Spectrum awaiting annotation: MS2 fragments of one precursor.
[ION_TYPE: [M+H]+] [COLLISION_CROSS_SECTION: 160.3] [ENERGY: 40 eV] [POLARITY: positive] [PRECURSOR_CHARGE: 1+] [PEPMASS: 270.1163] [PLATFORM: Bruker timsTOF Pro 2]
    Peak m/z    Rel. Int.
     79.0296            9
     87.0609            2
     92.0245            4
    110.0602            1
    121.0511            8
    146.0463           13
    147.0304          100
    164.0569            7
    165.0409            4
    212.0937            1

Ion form [M+H]+; neutral M computed as 270.1163 - 1.0073 = 269.1090.
Only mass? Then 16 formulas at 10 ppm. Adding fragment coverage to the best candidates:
C11H13F2N5O +0.8 ppm, 97%
C9H18F2N3O2P -5.4 ppm, 91%
C10H17F2NO5 +5.7 ppm, 88%
C10H18ClF2N3O -6.0 ppm, 88%
C13H16FNO4 +10.0 ppm, 90%
C11H13F2N5O is favoured by the fragmentation data (+0.8 ppm; RDBE 7).
Product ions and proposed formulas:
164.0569 C6H6N5O+, loss of C5H8F2
147.0304 C6H3N4O+, loss of C5H11F2N
146.0463 C6H4N5+, loss of C5H10F2O
121.0511 C5H5N4+, loss of C6H9F2NO
Parts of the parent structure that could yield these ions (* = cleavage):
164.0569 *NC(=O)c1nc2ncccn2n1
147.0304 *C(=O)c1nc2ncccn2n1
121.0511 *c1nc2ncccn2n1
Spectrum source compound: CC(F)(F)C(C)(C)NC(=O)c1nc2ncccn2n1, C11H13F2N5O.
Remember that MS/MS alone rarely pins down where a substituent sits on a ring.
